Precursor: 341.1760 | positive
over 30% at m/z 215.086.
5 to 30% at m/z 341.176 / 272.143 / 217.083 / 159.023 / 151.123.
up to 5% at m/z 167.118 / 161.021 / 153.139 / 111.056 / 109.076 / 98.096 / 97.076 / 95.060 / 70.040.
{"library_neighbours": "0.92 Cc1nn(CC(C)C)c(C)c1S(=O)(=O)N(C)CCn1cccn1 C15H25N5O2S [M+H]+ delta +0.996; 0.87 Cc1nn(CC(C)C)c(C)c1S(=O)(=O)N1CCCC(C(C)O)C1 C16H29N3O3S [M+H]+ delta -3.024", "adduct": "[M+H]+", "neutral_mass": "340.1681", "candidate_formulas": "C14H21F5N4 (+0.3 ppm), C14H24N6O2S (+1.7 ppm), C18H26ClFN2O (-9.0 ppm); 45 CHNOPSFCl formulas within 10 ppm", "formula": "C14H24N6O2S", "fragments": "272.143 C12H22N3O2S+; 215.086 C9H15N2O2S+; 151.123 C9H15N2+", "smiles": "Cc1nn(CC(C)C)c(C)c1S(=O)(=O)NC(C)Cn1cncn1", "name": "3,5-dimethyl-1-(2-methylpropyl)-N-[1-(1H-1,2,4-triazol-1-yl)propan-2-yl]-1H-pyrazole-4-sulfonamide", "instrument": "Bruker timsTOF Pro 2", "collision_energy": "20/40/60 eV combined", "ccs": "182.2"}
